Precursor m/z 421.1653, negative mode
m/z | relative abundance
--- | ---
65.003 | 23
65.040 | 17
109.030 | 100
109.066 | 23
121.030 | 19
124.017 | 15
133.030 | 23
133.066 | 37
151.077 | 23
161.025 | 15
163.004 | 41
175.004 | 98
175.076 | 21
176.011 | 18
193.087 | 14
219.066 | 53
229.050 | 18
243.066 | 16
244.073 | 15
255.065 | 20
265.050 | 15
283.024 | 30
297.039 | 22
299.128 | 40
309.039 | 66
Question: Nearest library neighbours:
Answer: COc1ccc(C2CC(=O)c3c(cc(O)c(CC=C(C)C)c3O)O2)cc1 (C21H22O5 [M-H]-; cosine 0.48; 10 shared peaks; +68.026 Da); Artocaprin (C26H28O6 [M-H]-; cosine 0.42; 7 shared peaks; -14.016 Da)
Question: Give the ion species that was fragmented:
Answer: [M-H]-
Question: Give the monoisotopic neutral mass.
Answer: 422.1729
Question: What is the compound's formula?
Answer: C25H26O6
Question: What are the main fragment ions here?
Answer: 309.039 C17H9O6-, 299.128 C18H19O4-, 297.039 C16H9O6-, 283.024 C15H7O6-, 255.065 C15H11O4-, 243.066 C14H11O4-, 109.030 C6H5O2-, 65.040 C5H5-
Question: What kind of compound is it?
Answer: Flavones
Question: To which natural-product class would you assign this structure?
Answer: Shikimates and Phenylpropanoids > Flavonoids > Flavones
Question: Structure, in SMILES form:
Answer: C(C)(C)=CCc1c(O)cc(O)c2c(=O)c(CC=C(C)C)c(-c3ccc(O)cc3O)oc12
Question: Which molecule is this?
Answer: Mulberrin
Question: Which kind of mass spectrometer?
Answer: Orbitrap ID-X
Question: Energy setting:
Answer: 60% (normalized)
